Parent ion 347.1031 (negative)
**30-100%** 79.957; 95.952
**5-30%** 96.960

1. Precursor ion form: [M-H]-
2. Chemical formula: C12H20N4O6S
3. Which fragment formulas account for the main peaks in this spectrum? 96.960 HO4S-; 95.952 O4S-; 79.957 O3S-
4. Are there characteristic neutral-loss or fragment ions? 96.960 = hydrogen sulfate, 79.957 = SO3 radical anion
5. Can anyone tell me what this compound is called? Relebactam
6. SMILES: O=S(=O)(O)ON1C(=O)N2CC1CCC2C(=O)NC1CCNCC1
7. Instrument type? Orbitrap ID-X
8. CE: NCE 60%
